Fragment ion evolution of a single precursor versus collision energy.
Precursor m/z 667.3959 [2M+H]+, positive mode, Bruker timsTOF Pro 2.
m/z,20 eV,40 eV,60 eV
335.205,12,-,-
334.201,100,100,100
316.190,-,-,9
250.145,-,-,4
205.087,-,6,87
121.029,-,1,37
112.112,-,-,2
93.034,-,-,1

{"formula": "C19H27NO4", "smiles": "CC1(C)CN(C(=O)c2ccc(OC3CCOCC3)cc2)CCC1O"}
